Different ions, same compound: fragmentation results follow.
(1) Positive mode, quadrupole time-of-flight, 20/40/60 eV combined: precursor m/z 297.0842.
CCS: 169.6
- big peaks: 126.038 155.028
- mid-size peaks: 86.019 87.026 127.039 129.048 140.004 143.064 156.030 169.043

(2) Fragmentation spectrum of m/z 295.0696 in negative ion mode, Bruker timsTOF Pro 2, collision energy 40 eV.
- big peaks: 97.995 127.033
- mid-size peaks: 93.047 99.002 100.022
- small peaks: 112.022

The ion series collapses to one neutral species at 296.0769 from 297.0842 as [M+H]+; 296.0769 from 295.0696 as [M-H]-.
formula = C12H16N4OS2
fragments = from the [M-H]- precursor, 127.033 C5H7N2S-; 100.022 C4H6NS-; 99.002 C3H3N2S-; 97.995 C3H2N2S-
smiles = CCc1cnc(NC(=O)NCc2nc(C)c(C)s2)s1
name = 1-[(4,5-dimethyl-1,3-thiazol-2-yl)methyl]-3-(5-ethyl-1,3-thiazol-2-yl)urea
